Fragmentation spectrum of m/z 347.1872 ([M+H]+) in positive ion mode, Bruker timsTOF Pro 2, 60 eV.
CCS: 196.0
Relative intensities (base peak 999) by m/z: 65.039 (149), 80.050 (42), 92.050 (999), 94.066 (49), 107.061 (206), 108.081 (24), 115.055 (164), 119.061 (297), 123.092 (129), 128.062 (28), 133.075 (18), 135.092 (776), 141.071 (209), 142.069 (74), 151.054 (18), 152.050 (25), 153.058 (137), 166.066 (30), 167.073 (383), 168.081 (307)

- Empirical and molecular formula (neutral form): C21H22N4O
- What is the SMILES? Cc1ccc(-c2cncc(C(=O)NCc3ncccc3N(C)C)c2)cc1
- State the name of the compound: N-{[3-(dimethylamino)pyridin-2-yl]methyl}-5-(4-methylphenyl)pyridine-3-carboxamide
